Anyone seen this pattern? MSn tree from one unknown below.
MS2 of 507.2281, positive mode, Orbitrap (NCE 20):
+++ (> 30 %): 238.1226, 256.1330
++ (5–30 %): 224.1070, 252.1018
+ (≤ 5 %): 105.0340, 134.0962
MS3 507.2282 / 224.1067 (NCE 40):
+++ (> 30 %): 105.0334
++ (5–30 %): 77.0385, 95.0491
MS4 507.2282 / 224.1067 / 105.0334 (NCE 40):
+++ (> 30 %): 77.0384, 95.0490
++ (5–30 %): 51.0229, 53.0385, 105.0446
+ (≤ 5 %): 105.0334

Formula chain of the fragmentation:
C32H31N2O4+, minus C17H17NO3 gives C15H14NO+, minus C8H9N gives C7H5O+
Question: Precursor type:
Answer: [M+H]+
Question: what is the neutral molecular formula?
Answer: C32H30N2O4
Question: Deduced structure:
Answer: O=C(NC(COC(=O)C(Cc1ccccc1)NC(=O)c1ccccc1)Cc1ccccc1)c1ccccc1
Question: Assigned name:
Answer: Asperphenamate
Question: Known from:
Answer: Penicillium spathulatum, Begonia nantoensis, Penicillium megasporum, Penicillium brevicompactum, among others
